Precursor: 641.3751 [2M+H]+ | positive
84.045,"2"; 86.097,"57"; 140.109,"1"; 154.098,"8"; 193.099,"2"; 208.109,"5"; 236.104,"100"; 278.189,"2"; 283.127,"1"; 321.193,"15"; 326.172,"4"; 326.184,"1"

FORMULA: C16H24N4O3
FRAGMENTS: 321.193 C16H25N4O3+, 236.104 C11H14N3O3+, 208.109 C10H14N3O2+, 154.098 C7H12N3O+, 86.097 C5H12N+
NAME: 1-(2-methylpropyl)-4-[3-(1,2,4-oxadiazol-3-yl)piperidine-1-carbonyl]pyrrolidin-2-one
SMILES: CC(C)CN1CC(C(=O)N2CCCC(c3ncon3)C2)CC1=O
INSTRUMENT: Bruker timsTOF Pro 2
COLLISION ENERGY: 60 eV
CCS: 249.2
